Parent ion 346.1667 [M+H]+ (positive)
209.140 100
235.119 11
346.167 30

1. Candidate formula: C17H20FN5O2
2. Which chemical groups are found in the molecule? urea; benzene ring; morpholine; pyrimidine; aryl fluoride
3. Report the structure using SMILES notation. Cc1cc(N2CCOCC2)nc(CNC(=O)Nc2ccccc2F)n1
4. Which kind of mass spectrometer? Orbitrap ID-X
5. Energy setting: 20% (normalized)
